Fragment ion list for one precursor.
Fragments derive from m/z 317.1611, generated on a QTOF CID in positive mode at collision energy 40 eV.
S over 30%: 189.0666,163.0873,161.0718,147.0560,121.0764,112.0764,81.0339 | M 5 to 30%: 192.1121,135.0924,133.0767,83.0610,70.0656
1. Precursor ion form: [M+H]+
2. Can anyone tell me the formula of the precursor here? C16H21N4O3+
3. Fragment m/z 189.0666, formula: C10H9N2O2+
4. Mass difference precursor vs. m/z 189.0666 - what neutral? C6H12N2O
5. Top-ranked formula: C16H20N4O3
6. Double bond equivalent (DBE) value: 9
7. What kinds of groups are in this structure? amide; lactam; furan; pyrazole
8. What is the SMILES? CN1C(=O)CCC(C(=O)NCc2ccco2)C1c1ccnn1C
9. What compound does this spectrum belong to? (2S,3S)-N-[(furan-2-yl)methyl]-1-methyl-2-(1-methyl-1H-pyrazol-5-yl)-6-oxopiperidine-3-carboxamide
